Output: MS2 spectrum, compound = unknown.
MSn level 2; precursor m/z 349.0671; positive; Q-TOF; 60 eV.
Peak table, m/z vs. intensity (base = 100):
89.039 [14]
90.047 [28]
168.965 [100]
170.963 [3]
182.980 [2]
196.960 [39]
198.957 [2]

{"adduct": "[M+H]+", "formula": "C15H17BrN4O", "smiles": "Cc1cc(Br)cc(C(=O)N2CCC(n3cncn3)CC2)c1", "name": "1-(3-bromo-5-methylbenzoyl)-4-(1H-1,2,4-triazol-1-yl)piperidine"}
